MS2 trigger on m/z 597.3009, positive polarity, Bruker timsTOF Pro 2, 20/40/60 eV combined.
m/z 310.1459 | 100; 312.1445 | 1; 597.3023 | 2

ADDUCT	[2M+Na]+
NEUTRAL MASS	287.1555
FORMULA	C14H25NO3S
PRECURSOR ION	C28H50N2NaO6S2+
